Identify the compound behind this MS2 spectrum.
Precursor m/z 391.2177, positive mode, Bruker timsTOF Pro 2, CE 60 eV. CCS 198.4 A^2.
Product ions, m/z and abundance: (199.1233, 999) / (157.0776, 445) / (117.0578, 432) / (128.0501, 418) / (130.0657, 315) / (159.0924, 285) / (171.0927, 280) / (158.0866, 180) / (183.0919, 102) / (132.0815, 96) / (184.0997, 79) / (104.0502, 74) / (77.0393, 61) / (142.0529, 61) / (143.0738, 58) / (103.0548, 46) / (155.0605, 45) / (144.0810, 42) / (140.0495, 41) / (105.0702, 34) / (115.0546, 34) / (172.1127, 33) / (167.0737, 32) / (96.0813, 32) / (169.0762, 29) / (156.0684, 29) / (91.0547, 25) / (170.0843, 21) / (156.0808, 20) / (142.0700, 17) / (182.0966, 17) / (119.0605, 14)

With [M+H]+ as the ion type, we get M = 391.2177 - 1.0073 = 390.2104.
Mass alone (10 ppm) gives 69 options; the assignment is C20H30N4O2S, error +3.8 ppm, RDBE 8.
Top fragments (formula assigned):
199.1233 C13H15N2+, loss of C7H16N2O2S
171.0927 C11H11N2+, loss of C9H20N2O2S
159.0924 C10H11N2+, loss of C10H20N2O2S
157.0776 C10H9N2+, loss of C10H22N2O2S
128.0501 C9H6N+, loss of C11H25N3O2S
Top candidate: N-[2-({[1-phenyl-3-(propan-2-yl)-1H-pyrazol-4-yl]methyl}amino)cyclohexyl]methanesulfonamide, C20H30N4O2S, SMILES CC(C)c1nn(-c2ccccc2)cc1CNC1CCCCC1NS(C)(=O)=O
